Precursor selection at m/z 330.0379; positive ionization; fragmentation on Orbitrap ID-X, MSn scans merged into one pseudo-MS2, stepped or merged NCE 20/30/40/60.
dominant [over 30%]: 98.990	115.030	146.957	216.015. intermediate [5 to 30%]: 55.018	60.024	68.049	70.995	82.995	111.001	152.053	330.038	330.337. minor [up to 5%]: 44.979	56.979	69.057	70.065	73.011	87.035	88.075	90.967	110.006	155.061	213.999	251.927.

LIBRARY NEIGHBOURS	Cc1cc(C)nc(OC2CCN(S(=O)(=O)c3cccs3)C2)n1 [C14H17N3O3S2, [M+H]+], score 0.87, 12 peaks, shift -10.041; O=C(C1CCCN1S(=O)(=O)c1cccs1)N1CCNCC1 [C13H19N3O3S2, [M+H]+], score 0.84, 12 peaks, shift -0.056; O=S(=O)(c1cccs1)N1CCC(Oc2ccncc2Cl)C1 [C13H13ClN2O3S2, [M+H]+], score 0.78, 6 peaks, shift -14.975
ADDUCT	[M+H]+
CANDIDATE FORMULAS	C12H12FN3O3S2 (+0.6 ppm), C17H6F3NO3 (+2.0 ppm), C11H11N3O7S (-3.5 ppm), C17H9F2NO2S (-4.8 ppm); 50 CHNOPSFCl formulas within 5 ppm
FORMULA	C12H12FN3O3S2
PRECURSOR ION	C12H13FN3O3S2+
FRAGMENTS	216.015 C8H10NO2S2+; 146.957 C4H3O2S2+; 115.030 C4H4FN2O+
GROUPS	sulfonamide, pyrrolidine, thiophene, pyrimidine, aryl fluoride
SMILES	O=S(=O)(c1cccs1)N1CCC(Oc2ncc(F)cn2)C1
